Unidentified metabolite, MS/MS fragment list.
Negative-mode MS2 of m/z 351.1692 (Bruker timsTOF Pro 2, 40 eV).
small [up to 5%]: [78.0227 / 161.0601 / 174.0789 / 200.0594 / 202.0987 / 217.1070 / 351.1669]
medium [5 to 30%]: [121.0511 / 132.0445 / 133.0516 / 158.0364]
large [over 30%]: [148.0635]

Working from [M-H]-: M = 351.1692 + 1.0073 = 352.1765 Da.
Within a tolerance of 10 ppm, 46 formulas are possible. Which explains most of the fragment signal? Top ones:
C17H20N8O +1.3 ppm, 100%
C14H21FN8O2 -1.9 ppm, 100%
C15H25N6O2P -3.4 ppm, 100%
C16H25ClN6O -3.9 ppm, 100%
C16H24N4O5 +5.1 ppm, 100%
C17H20N8O and C16H24N4O5 explain the fragments about equally well. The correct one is C17H20N8O (+1.3 ppm, RDBE 12).
Major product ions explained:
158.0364 C8H4N3O-, loss of C9H15N5
148.0635 C6H6N5-, loss of C11H13N3O
133.0516 C6H5N4-, loss of C11H14N4O
132.0445 C8H6NO-, loss of C9H13N7
121.0511 C5H5N4-, loss of C12H14N4O
For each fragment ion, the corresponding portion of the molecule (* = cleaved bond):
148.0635 *Nc1ccc2nnc(C)n2n1
133.0516 *c1ccc2nnc(C)n2n1
121.0511 *c1ccc2nnc(*)n2n1
The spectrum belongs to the C17H20N8O compound Cc1nnc2ccc(NC3CC(=O)N(C4CC4)C3c3ccnn3C)nn12.
